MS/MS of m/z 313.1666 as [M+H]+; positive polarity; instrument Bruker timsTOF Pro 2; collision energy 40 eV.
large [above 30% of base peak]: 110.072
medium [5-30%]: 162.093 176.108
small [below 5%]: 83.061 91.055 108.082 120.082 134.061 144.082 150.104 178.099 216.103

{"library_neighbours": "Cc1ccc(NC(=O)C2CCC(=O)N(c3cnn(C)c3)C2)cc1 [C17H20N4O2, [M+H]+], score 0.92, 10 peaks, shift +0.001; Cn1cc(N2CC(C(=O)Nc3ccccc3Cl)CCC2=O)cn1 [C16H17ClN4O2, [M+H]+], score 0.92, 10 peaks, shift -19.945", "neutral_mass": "312.1586", "candidate_formulas": "C12H23F3N4S (-0.7 ppm), C8H22FN8O2P (+1.9 ppm), C17H20N4O2 (+2.2 ppm), C12H21ClN8 (+5.0 ppm), C11H22F2N4O4 (-5.1 ppm); 31 CHNOPSFCl formulas within 10 ppm", "formula": "C17H20N4O2", "fragments": "176.108 C11H14NO+; 162.093 C10H12NO+; 110.072 C5H8N3+", "smiles": "Cc1ccccc1NC(=O)C1CCC(=O)N(c2cnn(C)c2)C1"}
